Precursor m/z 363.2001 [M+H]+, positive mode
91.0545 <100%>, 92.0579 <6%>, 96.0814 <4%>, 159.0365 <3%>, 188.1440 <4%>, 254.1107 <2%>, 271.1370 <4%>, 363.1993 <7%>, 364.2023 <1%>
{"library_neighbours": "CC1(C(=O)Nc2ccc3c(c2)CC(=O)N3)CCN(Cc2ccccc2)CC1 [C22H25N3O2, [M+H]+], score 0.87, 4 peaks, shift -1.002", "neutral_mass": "362.1918", "candidate_formulas": "C19H24F2N4O (+2.8 ppm), C12H27N8O3P (-4.3 ppm), C11H28F2N6O3S (+4.6 ppm); 44 CHNOPSFCl formulas within 10 ppm", "formula": "C19H24F2N4O", "fragments": "271.1370 C12H17F2N4O+, 96.0814 C6H10N+, 91.0545 C7H7+", "diagnostic_ions": "91.0545 = benzyl/tropylium", "smiles": "O=C(NCC1CCN(Cc2ccccc2)CC1)c1ccnn1CC(F)F", "instrument": "Bruker timsTOF Pro 2", "collision_energy": "40 eV", "ccs": "179.4"}
